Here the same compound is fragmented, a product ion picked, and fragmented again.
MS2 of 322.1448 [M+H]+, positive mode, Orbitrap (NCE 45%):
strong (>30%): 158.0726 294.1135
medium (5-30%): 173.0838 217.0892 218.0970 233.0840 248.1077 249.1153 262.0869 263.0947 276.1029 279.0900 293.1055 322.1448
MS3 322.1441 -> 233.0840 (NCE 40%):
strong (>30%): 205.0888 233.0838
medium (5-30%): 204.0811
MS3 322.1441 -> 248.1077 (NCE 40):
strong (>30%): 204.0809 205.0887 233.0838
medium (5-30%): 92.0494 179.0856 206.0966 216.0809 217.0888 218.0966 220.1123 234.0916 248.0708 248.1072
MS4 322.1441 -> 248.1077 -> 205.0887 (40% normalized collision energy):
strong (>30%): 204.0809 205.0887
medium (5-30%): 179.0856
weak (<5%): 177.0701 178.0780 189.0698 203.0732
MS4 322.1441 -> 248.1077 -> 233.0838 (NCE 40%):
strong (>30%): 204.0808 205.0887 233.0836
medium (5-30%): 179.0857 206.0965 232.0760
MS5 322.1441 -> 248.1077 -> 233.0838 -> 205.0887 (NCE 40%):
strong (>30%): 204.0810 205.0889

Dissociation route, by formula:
C20H20NO3+ -(C4H9O2)-> C16H11NO+
C20H20NO3+ -(C3H6O2)-> C17H14NO+ -(C2H3O)-> C15H11N+
C20H20NO3+ -(C3H6O2)-> C17H14NO+ -(CH3)-> C16H11NO+ -(CO)-> C15H11N+
Suggest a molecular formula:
C20H19NO3
SMILES:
c1ccc2c(Nc3cccc(C(=O)OCC)c3)cc(OC)cc2c1
Annotated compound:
CDC25B-IN-1
